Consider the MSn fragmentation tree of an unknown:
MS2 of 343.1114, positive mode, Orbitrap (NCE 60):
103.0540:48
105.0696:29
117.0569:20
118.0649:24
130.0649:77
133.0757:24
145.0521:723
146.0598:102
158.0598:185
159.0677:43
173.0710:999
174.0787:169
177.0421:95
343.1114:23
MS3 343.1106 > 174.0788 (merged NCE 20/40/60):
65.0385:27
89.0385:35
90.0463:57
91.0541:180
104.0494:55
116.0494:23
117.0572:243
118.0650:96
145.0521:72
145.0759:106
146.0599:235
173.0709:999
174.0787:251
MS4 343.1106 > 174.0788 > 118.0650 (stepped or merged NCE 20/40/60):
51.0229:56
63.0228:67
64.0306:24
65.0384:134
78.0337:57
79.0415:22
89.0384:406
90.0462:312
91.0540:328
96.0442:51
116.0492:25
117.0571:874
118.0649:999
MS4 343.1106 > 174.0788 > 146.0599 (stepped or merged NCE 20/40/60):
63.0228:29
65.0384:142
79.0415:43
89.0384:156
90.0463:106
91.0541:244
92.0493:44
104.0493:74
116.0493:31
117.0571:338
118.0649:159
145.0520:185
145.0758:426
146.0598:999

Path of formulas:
C18H19N2O3S+ -(C8H9O2S)-> C10H10N2O+ -(C2H2NO)-> C8H8N+
C18H19N2O3S+ -(C8H9O2S)-> C10H10N2O+ -(CH2N)-> C9H8NO+
Q: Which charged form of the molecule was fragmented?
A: [M+H]+
Q: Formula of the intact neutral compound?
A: C18H18N2O3S
Q: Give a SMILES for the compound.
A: c1c(S(=O)(=O)NCc2cncc(-c3ccco3)c2)ccc(C)c1C
